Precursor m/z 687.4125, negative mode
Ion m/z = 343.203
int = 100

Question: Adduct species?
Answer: [2M-H]-
Question: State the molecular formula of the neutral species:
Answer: C20H28N2O3
Question: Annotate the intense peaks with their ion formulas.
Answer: 343.203 C20H27N2O3-
Question: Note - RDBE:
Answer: 8
Question: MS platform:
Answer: Bruker timsTOF Pro 2
Question: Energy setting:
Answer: 40 eV
Question: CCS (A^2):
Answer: 254.1
